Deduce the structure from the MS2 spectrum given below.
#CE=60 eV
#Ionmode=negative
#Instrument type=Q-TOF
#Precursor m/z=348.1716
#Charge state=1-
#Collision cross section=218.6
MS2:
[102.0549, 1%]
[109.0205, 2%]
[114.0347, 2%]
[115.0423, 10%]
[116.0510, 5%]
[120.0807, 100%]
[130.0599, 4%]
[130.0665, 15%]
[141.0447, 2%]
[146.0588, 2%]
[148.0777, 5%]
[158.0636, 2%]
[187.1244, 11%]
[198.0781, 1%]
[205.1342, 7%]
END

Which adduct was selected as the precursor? [M-H]-
Predicted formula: C21H23N3O2
Tentative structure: CCN(CC(=O)Nc1c(C)cccc1C)C(=O)c1ccc2[nH]ccc2c1
